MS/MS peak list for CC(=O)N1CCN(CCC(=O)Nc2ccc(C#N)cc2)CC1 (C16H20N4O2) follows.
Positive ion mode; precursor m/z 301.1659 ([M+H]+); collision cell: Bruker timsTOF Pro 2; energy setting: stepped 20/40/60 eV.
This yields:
major (over 30%): m/z 141.103 [C7H13N2O+]
moderate (5 to 30%): m/z 99.093 [C5H11N2+]; 112.077 [C6H10NO+]; 301.167 [C16H21N4O2+]
minor (up to 5%): m/z 86.061 [C4H8NO+]
Collision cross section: 183.9
